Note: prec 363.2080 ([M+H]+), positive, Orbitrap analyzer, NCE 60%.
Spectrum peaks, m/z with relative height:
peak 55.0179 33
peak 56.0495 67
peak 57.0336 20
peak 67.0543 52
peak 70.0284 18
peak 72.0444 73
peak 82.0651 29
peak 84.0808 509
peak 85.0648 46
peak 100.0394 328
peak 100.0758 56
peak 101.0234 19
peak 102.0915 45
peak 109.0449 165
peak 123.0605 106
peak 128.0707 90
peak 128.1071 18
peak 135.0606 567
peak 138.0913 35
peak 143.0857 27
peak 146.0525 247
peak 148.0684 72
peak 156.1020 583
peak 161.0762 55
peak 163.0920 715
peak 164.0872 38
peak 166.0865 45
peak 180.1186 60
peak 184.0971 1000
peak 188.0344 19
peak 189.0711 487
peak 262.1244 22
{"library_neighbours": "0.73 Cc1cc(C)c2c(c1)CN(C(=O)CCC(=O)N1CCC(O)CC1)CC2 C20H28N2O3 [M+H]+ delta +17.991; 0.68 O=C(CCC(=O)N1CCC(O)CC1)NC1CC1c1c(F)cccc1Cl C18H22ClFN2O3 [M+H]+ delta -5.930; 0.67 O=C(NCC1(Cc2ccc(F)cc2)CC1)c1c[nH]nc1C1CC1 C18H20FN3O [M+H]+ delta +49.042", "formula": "C20H27FN2O3", "smiles": "CC1Cc2cc(F)ccc2C(C)N1C(=O)CCC(=O)N1CCC(O)CC1"}
